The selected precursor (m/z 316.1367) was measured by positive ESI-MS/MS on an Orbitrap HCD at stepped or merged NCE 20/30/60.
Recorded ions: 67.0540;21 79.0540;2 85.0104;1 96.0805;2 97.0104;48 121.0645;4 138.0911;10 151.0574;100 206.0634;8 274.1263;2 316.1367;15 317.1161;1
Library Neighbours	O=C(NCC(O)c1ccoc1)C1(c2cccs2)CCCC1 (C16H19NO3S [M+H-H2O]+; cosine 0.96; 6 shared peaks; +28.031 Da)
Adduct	[M+H-H2O]+
Formula	C18H23NO3S
Precursor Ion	C18H22NO2S+
Rdbe	8
Name	N-(2-(2,5-dimethylfuran-3-yl)-2-hydroxyethyl)-1-(thiophen-2-yl)cyclopentane-1-carboxamide
Smiles	Cc1cc(C(O)CNC(=O)C2(c3cccs3)CCCC2)c(C)o1
